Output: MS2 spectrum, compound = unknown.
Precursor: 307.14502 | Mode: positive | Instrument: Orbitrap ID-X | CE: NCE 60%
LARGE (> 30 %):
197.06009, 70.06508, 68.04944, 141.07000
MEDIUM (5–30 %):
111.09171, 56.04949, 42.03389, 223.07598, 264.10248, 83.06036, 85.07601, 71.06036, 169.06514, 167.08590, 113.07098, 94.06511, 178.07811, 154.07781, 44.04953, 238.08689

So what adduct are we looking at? [M+H]+
Molecular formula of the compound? C19H18N2O2
State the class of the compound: Organoheterocyclic compounds > Diazinanes > Piperazines
Write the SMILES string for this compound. C1CNCCN1c1cc(=O)c2cccc(-c3ccccc3)c2o1
